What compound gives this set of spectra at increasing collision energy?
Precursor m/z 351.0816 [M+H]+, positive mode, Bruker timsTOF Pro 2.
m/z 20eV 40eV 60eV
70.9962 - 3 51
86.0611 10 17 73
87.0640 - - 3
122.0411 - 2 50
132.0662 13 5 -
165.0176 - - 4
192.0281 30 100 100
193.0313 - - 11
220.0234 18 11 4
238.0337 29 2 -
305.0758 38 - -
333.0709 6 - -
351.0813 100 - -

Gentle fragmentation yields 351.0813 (C16H16FN2O4S+) as the main ion, while stronger fragmentation makes 192.0281 (C10H7FNS+) the main ion.
Q: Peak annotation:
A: 305.0758 C15H14FN2O2S+, 220.0234 C11H7FNOS+, 192.0281 C10H7FNS+, 132.0662 C5H10NO3+, 86.0611 C4H8NO+
Q: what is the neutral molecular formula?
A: C16H15FN2O4S
Q: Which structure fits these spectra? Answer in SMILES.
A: O=C(O)C1COCCN1C(=O)Cc1csc(-c2cccc(F)c2)n1
